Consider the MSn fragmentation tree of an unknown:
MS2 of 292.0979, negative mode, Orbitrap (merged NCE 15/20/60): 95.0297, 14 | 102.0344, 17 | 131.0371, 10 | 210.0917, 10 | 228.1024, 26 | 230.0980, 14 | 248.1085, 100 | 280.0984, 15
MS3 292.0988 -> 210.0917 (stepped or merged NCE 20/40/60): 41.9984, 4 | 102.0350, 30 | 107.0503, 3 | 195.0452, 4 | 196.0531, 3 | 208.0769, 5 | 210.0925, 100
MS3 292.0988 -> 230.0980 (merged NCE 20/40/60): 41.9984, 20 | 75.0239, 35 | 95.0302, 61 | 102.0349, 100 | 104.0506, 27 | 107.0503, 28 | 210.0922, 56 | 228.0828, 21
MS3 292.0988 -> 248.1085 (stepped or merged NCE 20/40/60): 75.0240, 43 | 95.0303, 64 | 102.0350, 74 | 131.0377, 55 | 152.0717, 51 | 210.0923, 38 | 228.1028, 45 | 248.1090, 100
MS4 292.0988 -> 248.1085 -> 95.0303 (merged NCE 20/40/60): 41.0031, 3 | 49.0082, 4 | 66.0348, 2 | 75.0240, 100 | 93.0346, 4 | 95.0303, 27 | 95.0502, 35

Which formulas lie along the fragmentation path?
C15H15FNO4- -(CH3FO3)-> C14H12NO-
C15H15FNO4- -(CH2O3)-> C14H13FNO-
C15H15FNO4- -(CO2)-> C14H15FNO2- -(C8H11NO2)-> C6H4F-
{"adduct": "[M-H]-", "formula": "C15H16FNO4", "smiles": "O=C(O)C(NC(=O)C1CC2CCC1O2)c1ccccc1F", "name": "2-(2-fluorophenyl)-2-({7-oxabicyclo[2.2.1]heptan-2-yl}formamido)acetic acid"}
